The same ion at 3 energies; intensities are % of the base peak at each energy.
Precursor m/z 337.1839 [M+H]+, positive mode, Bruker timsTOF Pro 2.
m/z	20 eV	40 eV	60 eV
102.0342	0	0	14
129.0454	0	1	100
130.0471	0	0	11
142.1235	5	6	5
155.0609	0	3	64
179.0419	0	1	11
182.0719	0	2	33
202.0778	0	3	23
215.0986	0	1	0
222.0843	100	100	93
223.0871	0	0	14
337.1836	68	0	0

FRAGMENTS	222.0843 C11H10F2N3+, 202.0778 C11H9FN3+, 179.0419 C9H5F2N2+, 155.0609 C10H7N2+
FORMULA	C17H22F2N4O
SMILES	CC1(C)CN(CCNc2nc(C(F)F)nc3ccccc23)CCO1
